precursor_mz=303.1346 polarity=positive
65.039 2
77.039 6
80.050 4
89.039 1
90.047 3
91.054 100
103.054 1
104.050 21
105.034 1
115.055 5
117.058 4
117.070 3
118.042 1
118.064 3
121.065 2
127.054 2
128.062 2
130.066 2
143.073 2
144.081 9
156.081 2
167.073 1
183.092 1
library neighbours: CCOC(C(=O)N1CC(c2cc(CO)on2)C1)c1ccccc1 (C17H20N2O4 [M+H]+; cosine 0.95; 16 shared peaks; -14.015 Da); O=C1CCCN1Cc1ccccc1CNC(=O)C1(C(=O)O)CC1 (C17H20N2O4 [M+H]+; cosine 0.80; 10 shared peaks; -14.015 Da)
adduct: [M+H]+
formula: C16H18N2O4
fragments: 144.081 C10H10N+; 117.058 C8H7N+; 104.050 C7H6N+; 91.054 C7H7+; 77.039 C6H5+
smiles: COC(C(=O)N1CC(c2cc(CO)on2)C1)c1ccccc1
instrument: Bruker timsTOF Pro 2
collision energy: 60 eV
ccs: 249.9
